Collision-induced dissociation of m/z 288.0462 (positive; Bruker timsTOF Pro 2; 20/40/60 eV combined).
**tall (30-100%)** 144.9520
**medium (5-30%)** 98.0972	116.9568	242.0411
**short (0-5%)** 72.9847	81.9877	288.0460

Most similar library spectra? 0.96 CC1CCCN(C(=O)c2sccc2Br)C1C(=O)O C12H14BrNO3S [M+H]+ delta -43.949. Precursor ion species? [M+H]+. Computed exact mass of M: 287.0383. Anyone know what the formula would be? C12H14ClNO3S. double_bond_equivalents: 6. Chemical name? 1-(3-chlorothiophene-2-carbonyl)-5-methylpiperidine-2-carboxylic acid. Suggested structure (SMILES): CC1CCC(C(=O)O)N(C(=O)c2sccc2Cl)C1.
